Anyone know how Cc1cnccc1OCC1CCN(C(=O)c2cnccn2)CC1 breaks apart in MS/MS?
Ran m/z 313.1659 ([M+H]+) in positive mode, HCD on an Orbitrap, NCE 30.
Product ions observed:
intense	133.065 [C9H9O+], 204.113 [C11H14N3O+]
moderate	110.060 [C6H8NO+], 125.034
faint	81.070 [C6H9+], 97.039, 136.050 [C6H6N3O+], 164.082 [C8H10N3O+]
